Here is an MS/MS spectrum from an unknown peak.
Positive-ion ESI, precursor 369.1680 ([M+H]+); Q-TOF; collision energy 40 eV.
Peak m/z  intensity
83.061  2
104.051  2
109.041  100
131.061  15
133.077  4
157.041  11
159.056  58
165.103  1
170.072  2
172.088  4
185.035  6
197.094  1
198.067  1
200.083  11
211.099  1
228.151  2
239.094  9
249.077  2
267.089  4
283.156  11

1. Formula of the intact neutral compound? C18H20N6O3
2. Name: 1-[3-(1-tert-butyl-5-methyl-1H-pyrazole-3-amido)phenyl]-1H-1,2,3-triazole-4-carboxylic acid
3. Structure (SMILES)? Cc1cc(C(=O)Nc2cccc(-n3cc(C(=O)O)nn3)c2)nn1C(C)(C)C
